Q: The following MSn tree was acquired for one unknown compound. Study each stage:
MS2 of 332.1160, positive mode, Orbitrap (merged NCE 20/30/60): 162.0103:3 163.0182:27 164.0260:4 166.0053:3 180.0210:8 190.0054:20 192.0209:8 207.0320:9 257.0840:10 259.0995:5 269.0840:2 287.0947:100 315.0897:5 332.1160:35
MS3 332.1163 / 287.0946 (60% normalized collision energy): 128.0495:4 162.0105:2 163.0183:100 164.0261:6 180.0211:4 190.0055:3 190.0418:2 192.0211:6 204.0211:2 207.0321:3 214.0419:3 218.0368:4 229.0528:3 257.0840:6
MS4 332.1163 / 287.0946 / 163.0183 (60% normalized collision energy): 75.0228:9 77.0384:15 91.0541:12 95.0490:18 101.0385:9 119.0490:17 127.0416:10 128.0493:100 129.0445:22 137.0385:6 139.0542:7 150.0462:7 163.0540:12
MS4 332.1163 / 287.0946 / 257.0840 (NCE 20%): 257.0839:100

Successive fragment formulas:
C17H19ClN3O2+, minus CH3NO gives C16H16ClN2O+, minus CH2O gives C15H14ClN2+
{"adduct": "[M+H]+", "formula": "C17H18ClN3O2", "name": "N-(1-carbamoylcyclohexyl)-8-chloroquinoline-5-carboxamide", "smiles": "NC(=O)C1(NC(=O)c2ccc(Cl)c3ncccc23)CCCCC1"}
